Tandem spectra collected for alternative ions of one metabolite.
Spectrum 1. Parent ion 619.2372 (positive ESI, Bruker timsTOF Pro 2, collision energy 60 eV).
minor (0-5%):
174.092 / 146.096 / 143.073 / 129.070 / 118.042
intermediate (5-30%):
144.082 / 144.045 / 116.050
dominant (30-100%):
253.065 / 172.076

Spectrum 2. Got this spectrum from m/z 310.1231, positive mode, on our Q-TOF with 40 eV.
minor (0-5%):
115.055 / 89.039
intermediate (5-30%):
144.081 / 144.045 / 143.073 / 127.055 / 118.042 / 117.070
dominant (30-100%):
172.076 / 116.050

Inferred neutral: 309.1150 from 619.2372 as [2M+H]+; 309.1158 from 310.1231 as [M+H]+
formula	C14H19N3O3S
fragments	from the [2M+H]+ precursor, 174.092 C11H12NO+, 172.076 C11H10NO+, 144.082 C10H10N+, 144.045 C9H6NO+, 116.050 C8H6N+
smiles	C1(N(Cc2ccc(C(=O)NC3CC3)cc2)S(N)(=O)=O)CC1
